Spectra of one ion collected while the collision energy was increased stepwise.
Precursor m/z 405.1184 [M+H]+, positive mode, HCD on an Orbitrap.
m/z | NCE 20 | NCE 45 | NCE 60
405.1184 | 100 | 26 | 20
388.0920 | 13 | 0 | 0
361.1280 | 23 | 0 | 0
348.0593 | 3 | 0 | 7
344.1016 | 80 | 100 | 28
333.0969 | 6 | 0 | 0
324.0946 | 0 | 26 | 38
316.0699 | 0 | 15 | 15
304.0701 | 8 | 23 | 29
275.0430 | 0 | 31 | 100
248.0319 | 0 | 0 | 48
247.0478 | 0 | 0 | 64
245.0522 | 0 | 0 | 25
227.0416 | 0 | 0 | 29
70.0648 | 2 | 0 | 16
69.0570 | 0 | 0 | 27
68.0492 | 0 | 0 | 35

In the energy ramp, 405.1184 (C19H16F3N4O3+) starts as the base peak and 275.0430 (C14H6F3N2O+) ends as it.
fragments: 388.0920 C19H13F3N3O3+, 361.1280 C18H16F3N4O+, 344.1016 C18H13F3N3O+, 324.0946 C18H12F2N3O+, 316.0699 C16H9F3N3O+, 304.0701 C15H9F3N3O+, 275.0430 C14H6F3N2O+, 247.0478 C13H6F3N2+
formula: C19H15F3N4O3
name: Tosufloxacin
smiles: NC1CCN(c2nc3c(cc2F)c(=O)c(C(=O)O)cn3-c2ccc(F)cc2F)C1
